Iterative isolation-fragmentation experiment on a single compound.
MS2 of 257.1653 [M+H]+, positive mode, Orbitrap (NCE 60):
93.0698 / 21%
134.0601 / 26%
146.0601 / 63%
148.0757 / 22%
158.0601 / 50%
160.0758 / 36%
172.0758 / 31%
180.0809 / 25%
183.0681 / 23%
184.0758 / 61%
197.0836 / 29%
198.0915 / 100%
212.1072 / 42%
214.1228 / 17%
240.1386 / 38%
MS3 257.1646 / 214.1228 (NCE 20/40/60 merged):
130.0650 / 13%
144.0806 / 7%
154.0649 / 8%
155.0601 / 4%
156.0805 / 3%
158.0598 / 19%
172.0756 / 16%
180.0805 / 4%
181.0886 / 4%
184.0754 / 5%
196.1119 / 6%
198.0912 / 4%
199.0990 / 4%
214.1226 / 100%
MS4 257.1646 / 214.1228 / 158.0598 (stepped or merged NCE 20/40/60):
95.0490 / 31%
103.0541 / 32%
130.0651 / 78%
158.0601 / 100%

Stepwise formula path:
C16H21N2O+, minus C2H5N gives C14H16NO+, minus C4H8 gives C10H8NO+
Q: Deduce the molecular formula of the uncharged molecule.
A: C16H20N2O
Q: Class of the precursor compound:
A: Organoheterocyclic compounds / Phenanthrolines
Q: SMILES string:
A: CC1=CC2Cc3[nH]c(=O)ccc3C3(C1)NCCCC23
Q: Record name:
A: huperzine b
